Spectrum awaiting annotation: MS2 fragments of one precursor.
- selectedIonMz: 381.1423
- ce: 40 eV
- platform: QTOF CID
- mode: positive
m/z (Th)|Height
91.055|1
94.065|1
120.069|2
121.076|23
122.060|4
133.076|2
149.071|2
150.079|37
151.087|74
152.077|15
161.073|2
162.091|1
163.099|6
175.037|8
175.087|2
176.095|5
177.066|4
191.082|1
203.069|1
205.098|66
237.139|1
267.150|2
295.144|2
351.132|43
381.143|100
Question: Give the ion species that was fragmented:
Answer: [M+H]+
Question: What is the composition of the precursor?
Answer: C19H20F3N2O3+
Question: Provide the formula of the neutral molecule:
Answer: C19H19F3N2O3
Question: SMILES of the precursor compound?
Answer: C(C)(Cc1ccc(OC(F)(F)F)cc1)C(=O)Nc1cnc2c(c1)COCC2
